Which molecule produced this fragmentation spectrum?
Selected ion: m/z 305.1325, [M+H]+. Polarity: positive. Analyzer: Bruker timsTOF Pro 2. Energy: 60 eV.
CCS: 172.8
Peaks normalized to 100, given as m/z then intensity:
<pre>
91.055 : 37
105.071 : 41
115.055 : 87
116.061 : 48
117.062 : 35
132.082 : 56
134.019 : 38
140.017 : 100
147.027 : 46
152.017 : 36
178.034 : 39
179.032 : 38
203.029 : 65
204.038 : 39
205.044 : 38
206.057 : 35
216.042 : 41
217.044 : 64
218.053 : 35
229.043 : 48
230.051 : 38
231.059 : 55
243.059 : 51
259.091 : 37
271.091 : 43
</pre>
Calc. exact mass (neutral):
304.1245
Best-matching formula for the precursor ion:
C16H21N2O2S+
Dominant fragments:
243.059 C13H11N2OS+; 231.059 C12H11N2OS+; 229.043 C12H9N2OS+; 217.044 C11H9N2OS+; 203.029 C10H7N2OS+
Note: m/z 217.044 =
C11H9N2OS+
Formula:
C16H20N2O2S
Equivalents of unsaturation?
8
Give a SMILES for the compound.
O=c1[nH]c(C2CCCCO2)nc2sc3c(c12)CCCCC3
Molecule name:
5-(oxan-2-yl)-8-thia-4,6-diazatricyclo[7.5.0.0,2,7]tetradeca-1(9),2(7),5-trien-3-one
